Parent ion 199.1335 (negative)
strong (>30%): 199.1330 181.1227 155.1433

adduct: [M-H]-
formula: C11H20O3
fragments: 181.1227 C11H17O2-, 155.1433 C10H19O-
neutral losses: H2O (water) to 181.1227, CO2 (carbon dioxide) to 155.1433
groups: carboxylic acid, alcohol
smiles: CC(C)(C)CCC1(O)CC(C(=O)O)C1
name: 3-(3,3-dimethylbutyl)-3-hydroxycyclobutane-1-carboxylic acid
instrument: Orbitrap ID-X
collision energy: NCE 30%
